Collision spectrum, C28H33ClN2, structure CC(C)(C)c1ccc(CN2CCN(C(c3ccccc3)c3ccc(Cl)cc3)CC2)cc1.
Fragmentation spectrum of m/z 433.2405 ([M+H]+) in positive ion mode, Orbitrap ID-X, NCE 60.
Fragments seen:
+ [0-5%] | 193.076
++ [5-30%] | 183.081
+++ [30-100%] | 165.070; 166.078; 201.047
